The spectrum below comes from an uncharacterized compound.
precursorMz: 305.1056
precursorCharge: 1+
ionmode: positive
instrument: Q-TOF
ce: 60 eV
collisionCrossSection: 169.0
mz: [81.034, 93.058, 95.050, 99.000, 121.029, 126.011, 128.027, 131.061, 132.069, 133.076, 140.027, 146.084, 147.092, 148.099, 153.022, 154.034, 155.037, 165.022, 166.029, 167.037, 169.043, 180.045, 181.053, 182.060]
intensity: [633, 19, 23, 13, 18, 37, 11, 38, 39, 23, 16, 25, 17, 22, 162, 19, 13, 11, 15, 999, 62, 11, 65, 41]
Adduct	[M+H]+
Neutral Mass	304.0979
Precursor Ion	C16H18ClN2O2+
Formula	C16H17ClN2O2
Rdbe	9
Smiles	c1cc(Cl)cc2c1N(C)CCN2C(=O)CCc1ccco1
